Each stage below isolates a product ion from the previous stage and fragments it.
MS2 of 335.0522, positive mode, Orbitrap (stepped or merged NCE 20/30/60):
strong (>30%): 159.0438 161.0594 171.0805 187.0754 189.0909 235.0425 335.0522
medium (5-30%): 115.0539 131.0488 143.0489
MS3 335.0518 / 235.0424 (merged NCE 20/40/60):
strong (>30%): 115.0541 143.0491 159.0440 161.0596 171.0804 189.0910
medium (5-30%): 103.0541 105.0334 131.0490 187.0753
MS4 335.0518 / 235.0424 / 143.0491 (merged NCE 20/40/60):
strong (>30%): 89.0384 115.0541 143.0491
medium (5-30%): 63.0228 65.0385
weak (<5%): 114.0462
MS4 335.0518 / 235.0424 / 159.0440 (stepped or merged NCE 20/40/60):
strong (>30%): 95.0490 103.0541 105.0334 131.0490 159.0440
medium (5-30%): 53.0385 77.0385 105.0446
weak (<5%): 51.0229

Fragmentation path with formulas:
C15H15N2O3S2+, minus C3H4N2S gives C12H11O3S+, minus C2H4O2S gives C10H7O+
Precursor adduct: [M+H]+. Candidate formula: C15H14N2O3S2. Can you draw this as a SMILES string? CCOc1ccc(S(=O)(=O)Nc2nccs2)c2ccccc12.
